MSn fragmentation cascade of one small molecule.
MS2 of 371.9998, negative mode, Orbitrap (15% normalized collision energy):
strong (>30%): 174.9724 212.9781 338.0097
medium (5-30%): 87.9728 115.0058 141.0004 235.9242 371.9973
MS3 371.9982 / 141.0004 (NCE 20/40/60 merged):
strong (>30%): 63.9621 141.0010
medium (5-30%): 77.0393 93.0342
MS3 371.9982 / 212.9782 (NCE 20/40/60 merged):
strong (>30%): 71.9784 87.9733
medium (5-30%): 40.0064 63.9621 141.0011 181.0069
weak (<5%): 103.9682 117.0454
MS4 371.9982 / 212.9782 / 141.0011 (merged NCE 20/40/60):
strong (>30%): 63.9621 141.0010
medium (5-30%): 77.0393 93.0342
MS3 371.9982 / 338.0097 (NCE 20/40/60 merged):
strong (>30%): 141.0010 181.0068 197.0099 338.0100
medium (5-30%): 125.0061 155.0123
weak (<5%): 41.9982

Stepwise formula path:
C12H11ClN5O3S2-, minus H2S gives C12H9ClN5O3S-
ADDUCT	[M-H]-
FORMULA	C12H12ClN5O3S2
SMILES	Cn1ncc(Cl)c1C(=O)NC(=S)NNS(=O)(=O)c1ccccc1
